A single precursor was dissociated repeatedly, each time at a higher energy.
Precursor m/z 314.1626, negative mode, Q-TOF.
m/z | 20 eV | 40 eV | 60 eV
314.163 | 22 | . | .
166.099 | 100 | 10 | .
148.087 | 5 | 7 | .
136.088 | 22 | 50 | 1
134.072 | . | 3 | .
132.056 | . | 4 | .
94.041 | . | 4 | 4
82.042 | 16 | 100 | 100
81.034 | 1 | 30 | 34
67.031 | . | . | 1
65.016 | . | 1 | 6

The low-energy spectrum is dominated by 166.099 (C8H12N3O-), the high-energy spectrum by 82.042 (C3H4N3-).
State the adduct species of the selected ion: [M-H]-
Annotated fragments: 166.099 C8H12N3O-; 136.088 C7H10N3-; 82.042 C3H4N3-
Give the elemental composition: C16H21N5O2
State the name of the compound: 3-{1-[(oxolan-3-yl)methyl]-1H-pyrazol-5-yl}-1-[1-(pyridin-3-yl)ethyl]urea
Which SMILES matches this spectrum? c1ccncc1C(C)NC(=O)Nc1ccnn1CC1CCOC1
